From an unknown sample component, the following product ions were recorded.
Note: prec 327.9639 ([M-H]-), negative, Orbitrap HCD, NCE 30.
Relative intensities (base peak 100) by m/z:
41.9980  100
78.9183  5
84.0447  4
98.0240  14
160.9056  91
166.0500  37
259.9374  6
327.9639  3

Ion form [M-H]-; neutral M computed as 327.9639 + 1.0073 = 328.9712.
The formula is C12H12BrNO3S (-2.9 ppm, RDBE 7).
With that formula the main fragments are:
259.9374 C8H7BrNO2S-, loss of C4H4O
166.0500 C8H8NO3-, loss of C4H3BrS
160.9056 C4H2BrS-, loss of C8H9NO3
98.0240 C4H4NO2-, loss of C8H7BrOS
41.9980 CNO-, loss of C11H11BrO2S; cyanate
For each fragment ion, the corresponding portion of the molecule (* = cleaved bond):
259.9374 *C(C)(O)CNC(=O)c1cc(Br)cs1
166.0500 *C(=O)NCC(C)(O)c1ccco1
160.9056 *c1cc(Br)cs1
98.0240 *C(=O)NCC(*)(C)O
This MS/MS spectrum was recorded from CC(O)(CNC(=O)c1cc(Br)cs1)c1ccco1, which has the formula C12H12BrNO3S.
